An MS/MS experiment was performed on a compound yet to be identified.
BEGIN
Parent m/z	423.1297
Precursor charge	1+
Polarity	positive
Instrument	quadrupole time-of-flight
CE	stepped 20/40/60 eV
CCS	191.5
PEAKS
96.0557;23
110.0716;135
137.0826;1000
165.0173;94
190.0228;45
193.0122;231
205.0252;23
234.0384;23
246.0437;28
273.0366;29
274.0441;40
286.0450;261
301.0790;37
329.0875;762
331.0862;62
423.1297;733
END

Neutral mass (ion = [M+H]+): 423.1297 - 1.0073 = 422.1224 Da.
Formula: C22H19FN4O2S, +2.7 ppm, RDBE 15 (one of 230 candidates at 10 ppm).
Main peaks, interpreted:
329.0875 C16H14FN4OS+, loss of C6H6O
286.0450 C14H9FN3OS+, loss of C8H11NO
193.0122 C10H6FOS+, loss of C12H14N4O
165.0173 C9H6FS+, loss of C13H14N4O2
137.0826 C6H9N4+, loss of C16H11FO2S
110.0716 C5H8N3+, loss of C17H12FNO2S
Matched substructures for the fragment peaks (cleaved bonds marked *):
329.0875 *Cc1c(C(=O)N2CCn3c(C)nnc3C2)sc2cccc(F)c12
193.0122 *Cc1c(C(*)=O)sc2cccc(F)c12
165.0173 *Cc1c(*)sc2cccc(F)c12
137.0826 *N1CCn2c(C)nnc2C1
Structure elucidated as Cc1nnc2n1CCN(C(=O)c1sc3cccc(F)c3c1COc1ccccc1)C2; its formula is C22H19FN4O2S.
